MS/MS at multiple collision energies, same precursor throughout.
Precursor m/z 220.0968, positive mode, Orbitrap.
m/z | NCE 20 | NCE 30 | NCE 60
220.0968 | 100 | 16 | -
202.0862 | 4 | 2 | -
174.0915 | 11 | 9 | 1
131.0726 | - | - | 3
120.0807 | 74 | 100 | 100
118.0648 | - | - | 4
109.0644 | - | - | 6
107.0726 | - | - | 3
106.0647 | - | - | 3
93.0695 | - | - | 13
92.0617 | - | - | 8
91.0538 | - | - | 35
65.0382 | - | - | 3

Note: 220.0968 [C12H14NO3+] is the top peak at low CE, replaced by 120.0807 [C8H10N+] once the energy is high.
Q: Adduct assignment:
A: [M+H]+
Q: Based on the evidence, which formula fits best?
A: C12H13NO3
Q: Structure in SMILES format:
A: Cc1cccc(N2CC(C(=O)O)CC2=O)c1
